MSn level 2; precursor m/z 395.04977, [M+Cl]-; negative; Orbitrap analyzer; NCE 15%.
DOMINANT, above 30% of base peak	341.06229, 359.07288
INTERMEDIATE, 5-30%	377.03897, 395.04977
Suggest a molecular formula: C14H19BCl2N2O4. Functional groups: amide; benzene ring; aryl chloride. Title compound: Ixazomib. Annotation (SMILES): CC(C)CC(NC(=O)CNC(=O)c1cc(Cl)ccc1Cl)B(O)O.
